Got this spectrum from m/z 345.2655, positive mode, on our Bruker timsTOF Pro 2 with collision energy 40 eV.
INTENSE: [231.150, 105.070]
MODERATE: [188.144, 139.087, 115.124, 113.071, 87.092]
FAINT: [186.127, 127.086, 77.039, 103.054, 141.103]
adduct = [M+H]+
formula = C20H32N4O
name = 3-(dimethylamino)-N-[1-(2-phenylethyl)piperidin-4-yl]pyrrolidine-1-carboxamide
smiles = C1CC(N(C)C)CN1C(=O)NC1CCN(CCc2ccccc2)CC1
